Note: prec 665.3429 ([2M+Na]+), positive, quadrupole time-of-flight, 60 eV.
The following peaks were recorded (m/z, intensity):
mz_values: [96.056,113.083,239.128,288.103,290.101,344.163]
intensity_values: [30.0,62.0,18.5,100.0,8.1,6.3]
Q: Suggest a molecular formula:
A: C18H27NO2S
Q: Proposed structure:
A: CC(C)(C)S(=O)Cc1cccc(NC(=O)C2CCCCC2)c1
